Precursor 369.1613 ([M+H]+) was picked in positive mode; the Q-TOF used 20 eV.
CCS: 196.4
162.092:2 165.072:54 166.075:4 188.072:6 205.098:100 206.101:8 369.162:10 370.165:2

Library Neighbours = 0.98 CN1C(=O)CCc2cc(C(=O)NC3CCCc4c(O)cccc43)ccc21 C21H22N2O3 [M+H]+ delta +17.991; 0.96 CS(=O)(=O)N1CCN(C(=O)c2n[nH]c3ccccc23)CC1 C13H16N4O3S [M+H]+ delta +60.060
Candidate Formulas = C21H21FN2O3 (+1.1 ppm), C13H25FN4O5S (+2.9 ppm), C16H30ClO5P (+5.7 ppm); 85 CHNOPSFCl formulas within 10 ppm
Formula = C21H21FN2O3
Smiles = O=C(NC1CCCOc2c(F)cccc21)c1ccc(NC(=O)C2CC2)cc1
